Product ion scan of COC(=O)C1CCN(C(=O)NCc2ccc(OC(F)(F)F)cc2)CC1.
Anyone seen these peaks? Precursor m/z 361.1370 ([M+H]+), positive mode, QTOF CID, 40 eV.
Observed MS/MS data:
67.055 4 C5H7+
70.066 4 C4H8N+
82.065 4 C5H8N+
84.081 52 C5H10N+
94.066 10 C6H8N+
109.045 3
110.061 7
112.076 100 C6H10NO+
127.076 3 C7H11O2+
138.056 3
142.087 32 C7H12NO2+
144.103 56 C7H14NO2+
170.081 4 C8H12NO3+
175.037 50 C8H6F3O+
CCS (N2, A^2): 182.3
